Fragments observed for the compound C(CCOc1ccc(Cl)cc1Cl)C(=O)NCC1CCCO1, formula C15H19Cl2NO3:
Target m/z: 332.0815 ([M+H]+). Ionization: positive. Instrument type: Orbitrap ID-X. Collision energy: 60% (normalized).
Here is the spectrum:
41.0384,0.17 C3H5+
43.0177,0.31 C2H3O+
55.0540,0.06 C4H7+
56.0492,0.09 C3H6N+
57.0696,0.28 C4H9+
67.0539,0.53 C5H7+
69.0331,0.88 C4H5O+
84.0804,0.13 C5H10N+
85.0644,1.00 C5H9O+
86.0596,0.28 C4H8NO+
102.0909,0.56 C5H12NO+
174.9711,0.08 C7H5Cl2O+
